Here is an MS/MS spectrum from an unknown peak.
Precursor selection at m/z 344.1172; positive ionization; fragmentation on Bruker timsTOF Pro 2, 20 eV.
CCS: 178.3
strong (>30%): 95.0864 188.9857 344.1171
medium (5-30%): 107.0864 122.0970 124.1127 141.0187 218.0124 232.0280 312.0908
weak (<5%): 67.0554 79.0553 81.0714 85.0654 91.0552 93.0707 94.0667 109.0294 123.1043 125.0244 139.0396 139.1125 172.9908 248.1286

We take [M+H]+, so the intact neutral weighs 344.1172 - 1.0073 = 343.1099 Da.
Accurate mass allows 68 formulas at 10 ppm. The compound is C15H21NO6S (+2.8 ppm, 6 rings plus double bonds).
Can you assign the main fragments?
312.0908 C14H18NO5S+, loss of methanol (CH4O)
218.0124 C7H8NO5S+, loss of C8H14O
188.9857 C6H5O5S+, loss of C9H17NO
124.1127 C8H14N+, loss of C7H8O6S
95.0864 C7H11+, loss of C8H11NO6S
Proposed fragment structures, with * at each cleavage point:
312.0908 *CC1(C2CCC2)CN(S(=O)(=O)c2cc(C(=O)O)oc2C)C1
188.9857 *S(=O)(=O)c1cc(C(=O)O)oc1C
124.1127 *CC1(C2CCC2)CN(*)C1
Conclusion: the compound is COCC1(C2CCC2)CN(S(=O)(=O)c2cc(C(=O)O)oc2C)C1, formula C15H21NO6S.
